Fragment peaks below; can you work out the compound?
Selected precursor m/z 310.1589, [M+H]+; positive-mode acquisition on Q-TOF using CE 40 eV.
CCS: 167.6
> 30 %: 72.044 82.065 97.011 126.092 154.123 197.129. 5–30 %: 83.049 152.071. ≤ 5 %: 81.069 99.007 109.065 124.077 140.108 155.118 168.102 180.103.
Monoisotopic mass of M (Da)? 309.1511. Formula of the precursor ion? C15H24N3O2S+. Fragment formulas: 154.123 C9H16NO+; 126.092 C7H12NO+; 97.011 C5H5S+; 82.065 C5H8N+; 72.044 C3H6NO+. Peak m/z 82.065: C5H8N+. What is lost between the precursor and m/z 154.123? C6H8N2OS. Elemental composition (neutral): C15H23N3O2S. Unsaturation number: 6. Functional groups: amide, urea, piperidine, thiophene. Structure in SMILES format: C(NC(=O)N1CCC(CC(=O)N(C)C)CC1)c1ccsc1.
